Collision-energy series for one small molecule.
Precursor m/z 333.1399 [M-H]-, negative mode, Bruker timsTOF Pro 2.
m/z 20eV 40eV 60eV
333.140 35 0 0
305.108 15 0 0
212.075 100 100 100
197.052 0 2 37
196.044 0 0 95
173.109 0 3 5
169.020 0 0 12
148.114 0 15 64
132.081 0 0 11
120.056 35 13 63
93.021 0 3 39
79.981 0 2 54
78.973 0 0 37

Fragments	305.108 C14H17N4O2S-; 212.075 C10H14NO2S-; 196.044 C9H10NO2S-; 169.020 C5H5N4OS-; 120.056 C6H6N3-; 93.021 C3HN4-; 79.981 H2NO2S-; 78.973 HNO2S-
Formula	C16H22N4O2S
Smiles	O=S(=O)(NC1(c2nnc[nH]2)CCC1)c1ccc(CC)c(CC)c1
